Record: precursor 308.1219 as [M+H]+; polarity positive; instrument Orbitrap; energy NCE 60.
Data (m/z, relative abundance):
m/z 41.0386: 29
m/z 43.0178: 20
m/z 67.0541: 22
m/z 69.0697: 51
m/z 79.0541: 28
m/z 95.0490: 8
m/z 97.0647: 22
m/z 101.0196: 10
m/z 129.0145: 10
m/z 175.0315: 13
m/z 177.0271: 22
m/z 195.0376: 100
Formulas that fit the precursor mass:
C12H16F3N3O3 (+0.8 ppm), C13H20F2NO3P (-0.9 ppm), C14H20ClF2NO2 (-1.4 ppm), C10H18F5N3S (+1.5 ppm); 19 CHNOPSFCl formulas within 5 ppm
Predicted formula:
C12H16F3N3O3
Rings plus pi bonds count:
5
Structure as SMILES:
Cc1c(C(=O)NC2(CCO)CCOC2)n[nH]c1C(F)(F)F
